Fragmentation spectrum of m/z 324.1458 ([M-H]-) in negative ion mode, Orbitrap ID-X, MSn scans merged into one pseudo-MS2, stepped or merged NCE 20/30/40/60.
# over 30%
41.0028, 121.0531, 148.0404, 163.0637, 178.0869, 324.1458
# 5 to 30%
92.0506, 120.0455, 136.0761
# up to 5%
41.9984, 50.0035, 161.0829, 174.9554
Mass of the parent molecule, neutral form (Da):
325.1539
Composition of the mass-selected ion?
C17H18N5O2-
Top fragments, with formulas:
178.0869 C10H12NO2-, 163.0637 C9H9NO2-, 148.0404 C8H6NO2-
Annotation, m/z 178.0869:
C10H12NO2-
Mass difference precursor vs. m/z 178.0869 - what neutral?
C7H6N4
Is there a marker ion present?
41.9984 = cyanate
MolecularFormula:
C17H19N5O2
What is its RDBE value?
11
What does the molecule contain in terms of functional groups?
amide; methoxy; benzene ring; imidazole
Suggested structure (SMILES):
COc1ccc(NC(=O)CCNc2cnc3cnccn23)c(C)c1
Can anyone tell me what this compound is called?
3-({IMIDAZO[1,2-A]PYRAZIN-3-YL}AMINO)-N-(4-METHOXY-2-METHYLPHENYL)PROPANAMIDE
